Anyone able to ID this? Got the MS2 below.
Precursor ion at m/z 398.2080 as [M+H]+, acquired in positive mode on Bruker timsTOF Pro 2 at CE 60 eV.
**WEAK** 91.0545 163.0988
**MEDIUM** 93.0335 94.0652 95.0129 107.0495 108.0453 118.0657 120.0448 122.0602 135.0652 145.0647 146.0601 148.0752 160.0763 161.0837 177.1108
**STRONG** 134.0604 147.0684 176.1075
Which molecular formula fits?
C22H27N3O4
Inferred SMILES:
c1ccoc1C(=O)N1CCC(NC(=O)CN2CC(CC)Oc3ccccc32)CC1
